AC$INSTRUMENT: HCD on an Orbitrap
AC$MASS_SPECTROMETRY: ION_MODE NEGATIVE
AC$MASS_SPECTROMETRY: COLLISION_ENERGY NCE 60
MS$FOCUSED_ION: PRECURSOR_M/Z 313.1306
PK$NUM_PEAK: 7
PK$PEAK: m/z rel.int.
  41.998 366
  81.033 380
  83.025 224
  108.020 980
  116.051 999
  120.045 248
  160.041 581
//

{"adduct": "[M-H]-", "candidate_formulas": "C16H18N4O3 (0.0 ppm), C13H27FO3S2 (-2.2 ppm), C15H22O7 (+4.2 ppm); 21 CHNOPSFCl formulas within 5 ppm", "formula": "C16H18N4O3", "fragments": "160.041 C9H6NO2-, 120.045 C7H6NO-, 116.051 C8H6N-, 108.020 C4H2N3O-, 83.025 C3H3N2O-, 81.033 C3H3N3-, 41.998 CNO-", "smiles": "O=C(CNC(=O)c1ccccc1)Nc1cnn(C2CCOC2)c1"}
